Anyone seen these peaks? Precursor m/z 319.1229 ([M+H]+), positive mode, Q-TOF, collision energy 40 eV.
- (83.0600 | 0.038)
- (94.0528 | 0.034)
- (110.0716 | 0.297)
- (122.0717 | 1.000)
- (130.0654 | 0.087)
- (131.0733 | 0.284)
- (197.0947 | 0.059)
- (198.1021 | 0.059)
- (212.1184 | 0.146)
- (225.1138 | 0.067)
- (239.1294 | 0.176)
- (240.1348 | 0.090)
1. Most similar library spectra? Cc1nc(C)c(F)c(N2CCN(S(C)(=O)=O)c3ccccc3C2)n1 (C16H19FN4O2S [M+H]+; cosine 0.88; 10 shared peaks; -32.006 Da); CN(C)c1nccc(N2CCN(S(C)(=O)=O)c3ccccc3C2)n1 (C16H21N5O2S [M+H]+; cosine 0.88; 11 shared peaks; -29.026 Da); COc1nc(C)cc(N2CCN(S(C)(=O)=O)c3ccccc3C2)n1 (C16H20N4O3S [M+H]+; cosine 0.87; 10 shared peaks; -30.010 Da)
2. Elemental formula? C15H18N4O2S
3. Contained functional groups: aniline nitrogen, sulfonamide, benzene ring, pyrimidine
4. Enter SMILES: Cc1cc(N2CCN(S(C)(=O)=O)c3ccccc3C2)ncn1
5. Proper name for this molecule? 1-methanesulfonyl-4-(6-methylpyrimidin-4-yl)-2,3,4,5-tetrahydro-1H-1,4-benzodiazepine
